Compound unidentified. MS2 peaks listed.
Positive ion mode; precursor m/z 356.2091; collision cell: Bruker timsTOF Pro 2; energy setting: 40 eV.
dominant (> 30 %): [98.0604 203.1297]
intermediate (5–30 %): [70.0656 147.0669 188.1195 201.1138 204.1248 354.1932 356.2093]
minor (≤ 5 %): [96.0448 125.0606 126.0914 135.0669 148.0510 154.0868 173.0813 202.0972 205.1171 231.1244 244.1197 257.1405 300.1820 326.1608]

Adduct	[M+H]+
Formula	C19H25N5O2
Smiles	CCC(=O)N1CCC(c2nc(-c3ccc(N4CCCCC4)nc3)no2)C1
Name	1-(3-{3-[6-(piperidin-1-yl)pyridin-3-yl]-1,2,4-oxadiazol-5-yl}pyrrolidin-1-yl)propan-1-one
